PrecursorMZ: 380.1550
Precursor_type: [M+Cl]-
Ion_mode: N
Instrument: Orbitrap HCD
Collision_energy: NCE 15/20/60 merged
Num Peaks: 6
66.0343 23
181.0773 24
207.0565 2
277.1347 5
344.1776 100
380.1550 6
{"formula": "C19H24FN3O2", "fragments": "344.1776 C19H23FN3O2-, 66.0343 C4H4N-", "rdbe": "9", "smiles": "CC(C)CC(C(=O)Nc1ccc(F)c(C(=O)N(C)C)c1)n1cccc1"}
